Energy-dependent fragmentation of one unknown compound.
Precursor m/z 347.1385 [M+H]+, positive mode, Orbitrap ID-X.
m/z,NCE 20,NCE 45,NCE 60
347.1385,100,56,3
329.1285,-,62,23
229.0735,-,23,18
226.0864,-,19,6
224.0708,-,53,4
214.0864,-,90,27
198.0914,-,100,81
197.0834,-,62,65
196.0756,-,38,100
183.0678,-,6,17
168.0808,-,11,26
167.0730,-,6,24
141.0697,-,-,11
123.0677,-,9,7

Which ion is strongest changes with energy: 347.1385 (C21H19N2O3+) at the low end, 196.0756 (C13H10NO+) at the high end.
Fragments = 329.1285 C21H17N2O2+; 226.0864 C14H12NO2+; 224.0708 C14H10NO2+; 198.0914 C13H12NO+; 197.0834 C13H11NO+; 196.0756 C13H10NO+; 183.0678 C12H9NO+; 168.0808 C12H10N+
Formula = C21H18N2O3
Smiles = Cc1cccc(O)c1NC(=O)c1cncc(-c2ccc3c(c2)CCO3)c1
